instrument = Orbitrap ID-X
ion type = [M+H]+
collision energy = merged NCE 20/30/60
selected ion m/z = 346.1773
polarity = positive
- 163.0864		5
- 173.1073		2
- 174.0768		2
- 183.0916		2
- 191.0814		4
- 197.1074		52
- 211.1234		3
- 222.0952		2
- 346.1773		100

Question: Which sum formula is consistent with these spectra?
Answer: C19H19N7
Question: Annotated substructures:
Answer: aniline nitrogen, benzene ring, pyridine
Question: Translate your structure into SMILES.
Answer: c1cc2nncn2nc1N1CC(N(C)c2cc(C)nc3ccccc23)C1
Question: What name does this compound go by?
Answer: N,2-dimethyl-N-(1-{[1,2,4]triazolo[4,3-b]pyridazin-6-yl}azetidin-3-yl)quinolin-4-amine
